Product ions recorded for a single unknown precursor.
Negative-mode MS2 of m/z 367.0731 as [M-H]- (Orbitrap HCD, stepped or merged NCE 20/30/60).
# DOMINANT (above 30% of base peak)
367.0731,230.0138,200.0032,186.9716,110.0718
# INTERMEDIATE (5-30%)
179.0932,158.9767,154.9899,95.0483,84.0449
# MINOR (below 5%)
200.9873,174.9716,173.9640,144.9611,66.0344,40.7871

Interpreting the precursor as [M-H]- gives M = 367.0731 + 1.0073, i.e. 368.0804 Da.
5 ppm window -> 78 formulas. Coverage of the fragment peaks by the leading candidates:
C15H18ClN4O3P -0.3 ppm, 99%
C16H18Cl2N4O2 -0.8 ppm, 99%
C14H14ClFN6O3 +1.0 ppm, 99%
C10H15F2N6O5P -1.6 ppm, 99%
Rather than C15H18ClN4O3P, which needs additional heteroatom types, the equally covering C16H18Cl2N4O2 is selected (-0.8 ppm, RDBE 9).
Annotated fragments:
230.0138 C10H10Cl2NO-, loss of C6H7N3O
200.0032 C9H8Cl2N-, loss of C7H9N3O2
186.9716 C8H5Cl2O-, loss of C8H12N4O
179.0932 C8H11N4O-, loss of C8H6Cl2O
158.9767 C7H5Cl2-, loss of C9H12N4O2
110.0718 C5H8N3-, loss of C11H9Cl2NO2
95.0483 C4H5N3-, loss of C12H12Cl2NO2
84.0449 C4H6NO-, loss of C12H11Cl2N3O
66.0344 C4H4N-, loss of C12H13Cl2N3O2
The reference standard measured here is 2-(3,4-dichlorophenyl)-N-(1,3-dimethyl-1H-pyrazol-5-yl)morpholine-4-carboxamide, C16H18Cl2N4O2, Cc1cc(NC(=O)N2CCOC(c3ccc(Cl)c(Cl)c3)C2)n(C)n1.
